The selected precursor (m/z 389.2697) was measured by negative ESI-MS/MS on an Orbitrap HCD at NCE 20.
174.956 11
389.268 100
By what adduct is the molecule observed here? [M-H]-. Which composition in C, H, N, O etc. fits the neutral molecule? C24H38O4.
